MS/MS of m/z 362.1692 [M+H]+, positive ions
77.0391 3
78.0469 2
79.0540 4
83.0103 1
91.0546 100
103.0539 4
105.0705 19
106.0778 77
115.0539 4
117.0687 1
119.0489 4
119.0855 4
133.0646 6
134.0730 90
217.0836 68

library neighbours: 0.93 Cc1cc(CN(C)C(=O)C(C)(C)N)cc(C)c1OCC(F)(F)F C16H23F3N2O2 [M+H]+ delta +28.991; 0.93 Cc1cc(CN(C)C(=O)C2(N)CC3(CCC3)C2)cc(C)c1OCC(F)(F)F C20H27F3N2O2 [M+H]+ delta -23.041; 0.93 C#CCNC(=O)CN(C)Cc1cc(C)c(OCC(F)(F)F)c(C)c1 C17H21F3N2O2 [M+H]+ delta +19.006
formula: C16H22F3N3O3
fragments: 217.0836 C11H12F3O+, 133.0646 C9H9O+, 119.0489 C8H7O+, 115.0539 C9H7+, 91.0546 C7H7+
rdbe: 6
smiles: Cc1cc(CN(C)C(C)C(=O)NC(N)=O)cc(C)c1OCC(F)(F)F
name: [2-({[3,5-dimethyl-4-(2,2,2-trifluoroethoxy)phenyl]methyl}(methyl)amino)propanoyl]urea
instrument: Bruker timsTOF Pro 2
collision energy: 60 eV
ccs: 181.9
